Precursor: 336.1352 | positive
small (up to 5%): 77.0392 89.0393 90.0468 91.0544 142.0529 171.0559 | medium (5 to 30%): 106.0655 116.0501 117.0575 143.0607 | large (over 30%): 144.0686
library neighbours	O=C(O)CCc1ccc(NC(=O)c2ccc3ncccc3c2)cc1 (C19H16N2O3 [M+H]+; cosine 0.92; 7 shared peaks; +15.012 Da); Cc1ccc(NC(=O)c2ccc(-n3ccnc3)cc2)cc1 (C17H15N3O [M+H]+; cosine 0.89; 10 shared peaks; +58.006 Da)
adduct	[M+H]+
formula	C19H17N3O3
precursor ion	C19H18N3O3+
fragments	144.0686 C9H8N2+, 143.0607 C9H7N2+, 117.0575 C8H7N+, 116.0501 C8H6N+, 106.0655 C7H8N+
smiles	c1(NC(=O)c2ccc(-n3ccnc3)cc2)ccc(CCC(=O)O)cc1
instrument	Bruker timsTOF Pro 2
collision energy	60 eV
ccs	180.5
